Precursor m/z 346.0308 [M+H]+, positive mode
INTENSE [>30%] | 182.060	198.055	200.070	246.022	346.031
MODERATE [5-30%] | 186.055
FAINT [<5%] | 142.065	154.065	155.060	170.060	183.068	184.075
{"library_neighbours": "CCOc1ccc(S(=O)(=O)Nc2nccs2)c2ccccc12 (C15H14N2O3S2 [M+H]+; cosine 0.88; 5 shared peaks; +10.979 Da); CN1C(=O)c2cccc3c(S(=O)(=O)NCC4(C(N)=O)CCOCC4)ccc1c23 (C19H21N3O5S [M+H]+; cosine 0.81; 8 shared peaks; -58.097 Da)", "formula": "C15H11N3O3S2", "groups": "lactam, sulfonamide, benzene ring, thiazole", "smiles": "CN1C(=O)c2cccc3c(S(=O)(=O)Nc4nccs4)ccc1c23", "instrument": "Orbitrap ID-X", "collision_energy": "stepped or merged NCE 20/30/60"}
